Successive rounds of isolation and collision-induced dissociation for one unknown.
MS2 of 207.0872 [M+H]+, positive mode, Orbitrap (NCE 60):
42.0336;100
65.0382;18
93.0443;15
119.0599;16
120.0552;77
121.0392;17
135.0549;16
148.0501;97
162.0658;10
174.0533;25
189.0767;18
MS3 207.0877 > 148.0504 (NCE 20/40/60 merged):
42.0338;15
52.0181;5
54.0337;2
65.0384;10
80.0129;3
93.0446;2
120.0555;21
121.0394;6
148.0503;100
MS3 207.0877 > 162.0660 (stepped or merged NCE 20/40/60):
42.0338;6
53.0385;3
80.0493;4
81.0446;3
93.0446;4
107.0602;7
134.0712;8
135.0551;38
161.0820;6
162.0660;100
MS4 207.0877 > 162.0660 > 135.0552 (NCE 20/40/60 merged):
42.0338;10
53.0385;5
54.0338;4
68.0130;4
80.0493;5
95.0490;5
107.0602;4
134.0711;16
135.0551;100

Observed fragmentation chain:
C9H11N4O2+ -(C2H5NO)-> C7H6N3O+
C9H11N4O2+ -(CH3NO)-> C8H8N3O+ -(CHN)-> C7H7N2O+
formula: C9H10N4O2
smiles: Cn1cc(-c2nn(C)cc2C(=O)O)cn1
